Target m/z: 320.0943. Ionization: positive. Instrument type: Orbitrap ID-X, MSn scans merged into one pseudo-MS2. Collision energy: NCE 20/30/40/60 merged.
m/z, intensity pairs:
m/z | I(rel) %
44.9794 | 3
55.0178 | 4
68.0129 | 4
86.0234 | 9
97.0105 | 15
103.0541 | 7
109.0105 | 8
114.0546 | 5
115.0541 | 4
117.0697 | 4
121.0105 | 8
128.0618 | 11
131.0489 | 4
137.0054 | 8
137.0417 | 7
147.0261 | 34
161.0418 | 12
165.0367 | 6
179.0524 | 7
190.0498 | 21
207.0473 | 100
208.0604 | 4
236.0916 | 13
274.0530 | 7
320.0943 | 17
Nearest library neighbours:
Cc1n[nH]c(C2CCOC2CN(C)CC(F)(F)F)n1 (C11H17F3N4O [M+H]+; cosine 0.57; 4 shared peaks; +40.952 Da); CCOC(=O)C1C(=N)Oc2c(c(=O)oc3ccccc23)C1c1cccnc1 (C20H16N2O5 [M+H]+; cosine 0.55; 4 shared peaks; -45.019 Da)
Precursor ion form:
[M+H]+
Candidate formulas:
C17H10FN5O (+0.3 ppm), C17H18FNS2 (+1.7 ppm), C16H17NO4S (-2.5 ppm); 30 CHNOPSFCl formulas within 5 ppm
Based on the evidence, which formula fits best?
C16H17NO4S
Note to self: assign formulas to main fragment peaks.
207.0473 C11H11O2S+; 190.0498 C10H8NO3+; 147.0261 C9H7S+
SMILES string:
C1CCC(=O)C2=C1OC(N)=C(C(=O)OCC)C2c1cccs1
Compound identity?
ethyl 2-amino-5-oxo-4-thiophen-2-yl-4,6,7,8-tetrahydrochromene-3-carboxylate
